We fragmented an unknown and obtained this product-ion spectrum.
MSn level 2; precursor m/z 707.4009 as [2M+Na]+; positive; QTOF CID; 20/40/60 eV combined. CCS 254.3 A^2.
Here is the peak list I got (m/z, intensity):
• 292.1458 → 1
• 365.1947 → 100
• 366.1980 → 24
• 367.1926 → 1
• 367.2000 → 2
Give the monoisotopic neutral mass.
342.2056
Parent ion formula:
C38H52N8NaO4+
Exercise: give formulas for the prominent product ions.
365.1947 C19H26N4NaO2+
Peak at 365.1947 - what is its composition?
C19H26N4NaO2+
Composition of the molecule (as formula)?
C19H26N4O2
Degree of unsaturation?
9
Groups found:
amide; alcohol; tertiary amine; benzene ring; piperidine; pyrazole
Which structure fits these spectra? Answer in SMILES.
CNC(=O)CC1(O)CCCN(Cc2ccnn2-c2ccccc2C)C1
What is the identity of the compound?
2-(3-hydroxy-1-{[1-(2-methylphenyl)-1H-pyrazol-5-yl]methyl}piperidin-3-yl)-N-methylacetamide
